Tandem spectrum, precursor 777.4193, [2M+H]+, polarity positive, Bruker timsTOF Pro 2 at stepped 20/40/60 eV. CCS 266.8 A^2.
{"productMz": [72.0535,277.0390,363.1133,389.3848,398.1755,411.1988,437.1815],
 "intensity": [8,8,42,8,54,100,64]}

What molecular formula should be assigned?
C21H26F2N4O
Identify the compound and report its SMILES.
Cc1cc(C(=O)N2CCCN(C3CCCC3)CC2)nn1-c1ccc(F)cc1F
